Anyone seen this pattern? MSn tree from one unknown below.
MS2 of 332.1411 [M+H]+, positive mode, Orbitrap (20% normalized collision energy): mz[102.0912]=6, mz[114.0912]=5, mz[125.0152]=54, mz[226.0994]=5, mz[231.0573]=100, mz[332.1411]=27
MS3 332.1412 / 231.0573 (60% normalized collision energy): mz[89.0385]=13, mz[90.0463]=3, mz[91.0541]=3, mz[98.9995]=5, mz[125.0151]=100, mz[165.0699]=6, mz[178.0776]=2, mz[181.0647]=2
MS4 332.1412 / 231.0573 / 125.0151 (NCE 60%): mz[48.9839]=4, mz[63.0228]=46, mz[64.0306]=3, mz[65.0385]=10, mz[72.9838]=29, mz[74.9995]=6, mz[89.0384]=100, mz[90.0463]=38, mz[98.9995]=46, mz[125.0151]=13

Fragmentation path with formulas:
C19H23ClNO2+, minus C5H11NO gives C14H12ClO+, minus C7H6O gives C7H6Cl+
Q: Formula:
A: C19H22ClNO2
Q: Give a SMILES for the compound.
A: Clc1ccc(COc2ccccc2CNCC2CCCO2)cc1
